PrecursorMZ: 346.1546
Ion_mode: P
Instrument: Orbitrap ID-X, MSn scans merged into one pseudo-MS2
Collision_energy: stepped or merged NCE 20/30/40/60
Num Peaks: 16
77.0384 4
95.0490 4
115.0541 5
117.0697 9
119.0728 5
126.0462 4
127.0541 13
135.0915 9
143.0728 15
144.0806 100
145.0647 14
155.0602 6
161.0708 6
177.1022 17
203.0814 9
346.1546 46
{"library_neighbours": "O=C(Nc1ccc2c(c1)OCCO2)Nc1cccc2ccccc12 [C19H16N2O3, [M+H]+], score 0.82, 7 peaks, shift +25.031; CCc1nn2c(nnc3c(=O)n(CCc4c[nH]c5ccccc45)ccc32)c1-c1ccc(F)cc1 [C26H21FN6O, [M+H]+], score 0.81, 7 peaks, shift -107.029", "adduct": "[M+H]+", "formula": "C21H19N3O2", "precursor_ion": "C21H20N3O2+", "smiles": "CC(=O)N1CCc2cc(NC(=O)Nc3cccc4ccccc34)ccc21"}
